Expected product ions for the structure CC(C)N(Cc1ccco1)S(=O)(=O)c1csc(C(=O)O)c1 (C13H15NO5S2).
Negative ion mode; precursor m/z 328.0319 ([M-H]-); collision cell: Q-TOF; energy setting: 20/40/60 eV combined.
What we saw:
large: 284.042
medium: 146.958 82.996
small: 81.988
